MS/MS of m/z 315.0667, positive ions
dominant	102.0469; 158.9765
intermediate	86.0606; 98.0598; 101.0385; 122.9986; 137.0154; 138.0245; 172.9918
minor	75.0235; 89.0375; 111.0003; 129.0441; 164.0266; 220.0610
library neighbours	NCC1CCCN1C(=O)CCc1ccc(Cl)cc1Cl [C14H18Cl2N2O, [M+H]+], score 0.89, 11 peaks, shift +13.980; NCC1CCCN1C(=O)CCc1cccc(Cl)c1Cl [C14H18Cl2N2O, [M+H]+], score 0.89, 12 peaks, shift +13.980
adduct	[M+H]+
formula	C14H16Cl2N2O2
smiles	C1(=O)CCN(C(=O)CCc2ccc(Cl)cc2Cl)CCN1
name	1-[3-(2,4-dichlorophenyl)propanoyl]-1,4-diazepan-5-one
instrument	Bruker timsTOF Pro 2
collision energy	60 eV
ccs	164.7
